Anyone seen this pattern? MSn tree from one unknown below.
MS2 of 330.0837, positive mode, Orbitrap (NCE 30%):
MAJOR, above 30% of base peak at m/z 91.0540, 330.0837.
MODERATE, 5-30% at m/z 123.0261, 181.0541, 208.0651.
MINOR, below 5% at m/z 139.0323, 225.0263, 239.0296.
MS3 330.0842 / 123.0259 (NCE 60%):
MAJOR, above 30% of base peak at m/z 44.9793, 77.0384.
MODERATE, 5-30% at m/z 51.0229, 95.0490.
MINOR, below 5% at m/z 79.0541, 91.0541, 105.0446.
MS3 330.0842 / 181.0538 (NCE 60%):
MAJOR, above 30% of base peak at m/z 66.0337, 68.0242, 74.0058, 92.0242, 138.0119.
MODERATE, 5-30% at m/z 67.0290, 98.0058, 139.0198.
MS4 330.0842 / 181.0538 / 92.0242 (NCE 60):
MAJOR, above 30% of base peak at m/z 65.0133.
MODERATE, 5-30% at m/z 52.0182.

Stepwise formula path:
C15H16N5S2+, minus C8H9N5S gives C7H7S+
{"adduct": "[M+H]+", "formula": "C15H15N5S2", "smiles": "CSc1nc(C)cc(-n2cnc(SCc3ccccc3)n2)n1"}
